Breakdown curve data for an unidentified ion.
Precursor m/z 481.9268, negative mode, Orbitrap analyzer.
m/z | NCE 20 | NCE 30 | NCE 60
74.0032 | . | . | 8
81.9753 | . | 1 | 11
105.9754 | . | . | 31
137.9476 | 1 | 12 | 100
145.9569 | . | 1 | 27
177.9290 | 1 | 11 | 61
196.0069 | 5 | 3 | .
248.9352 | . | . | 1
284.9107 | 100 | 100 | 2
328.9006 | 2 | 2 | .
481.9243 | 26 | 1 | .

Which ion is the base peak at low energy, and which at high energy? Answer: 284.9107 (C10H3Cl2N2S2-) and 137.9476 (C5NS2-), respectively.
- What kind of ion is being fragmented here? [M-H]-
- What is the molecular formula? C18H11Cl2N3O3S3
- Give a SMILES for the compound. CS(=O)(=O)c1ccc(NC(=O)c2cc(C#N)c(Sc3c(Cl)cncc3Cl)s2)cc1
